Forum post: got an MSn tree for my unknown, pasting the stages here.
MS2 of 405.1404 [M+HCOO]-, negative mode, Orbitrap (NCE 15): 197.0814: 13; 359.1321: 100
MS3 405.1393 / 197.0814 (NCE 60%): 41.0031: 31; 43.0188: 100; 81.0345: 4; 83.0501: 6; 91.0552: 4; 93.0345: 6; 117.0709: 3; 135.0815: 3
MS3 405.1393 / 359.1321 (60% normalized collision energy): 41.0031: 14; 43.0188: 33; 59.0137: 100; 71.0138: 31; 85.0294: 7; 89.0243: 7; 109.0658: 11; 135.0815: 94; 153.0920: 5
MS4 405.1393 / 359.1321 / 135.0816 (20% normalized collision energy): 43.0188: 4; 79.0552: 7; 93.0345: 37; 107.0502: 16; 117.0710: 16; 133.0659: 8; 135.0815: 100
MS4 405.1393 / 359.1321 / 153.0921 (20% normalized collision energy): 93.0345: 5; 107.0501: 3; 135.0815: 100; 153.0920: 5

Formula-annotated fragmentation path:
C17H25O11-, minus C7H12O7 gives C10H13O4-
C17H25O11-, minus CH2O2 gives C16H23O9-, minus C7H12O8 gives C9H11O-
C17H25O11-, minus CH2O2 gives C16H23O9-, minus C7H10O7 gives C9H13O2-
1. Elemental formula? C16H24O9
2. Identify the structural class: Lipids and lipid-like molecules > Prenol lipids > Terpene glycosides
3. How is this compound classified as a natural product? Terpenoids / Monoterpenoids / Iridoids monoterpenoids
4. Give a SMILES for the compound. CC1CCC2C(C(=O)O)=COC(OC3OC(CO)C(O)C(O)C3O)C12
